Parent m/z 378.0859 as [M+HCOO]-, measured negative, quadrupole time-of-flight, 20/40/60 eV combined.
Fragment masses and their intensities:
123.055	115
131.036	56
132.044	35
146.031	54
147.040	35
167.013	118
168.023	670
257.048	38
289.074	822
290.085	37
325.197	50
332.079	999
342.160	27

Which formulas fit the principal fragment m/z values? 332.079 C16H15ClN3O3-; 289.074 C15H14ClN2O2-; 257.048 C14H10ClN2O-; 168.023 C8H7ClNO-; 132.044 C8H6NO-; 123.055 C6H7N2O-
Note: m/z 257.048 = C14H10ClN2O-
What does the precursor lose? CH2O2 (formic acid from the adduct) to 332.079
What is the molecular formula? C16H16ClN3O3
What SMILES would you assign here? COc1ccncc1CNC(=O)NC1COc2cccc(Cl)c21
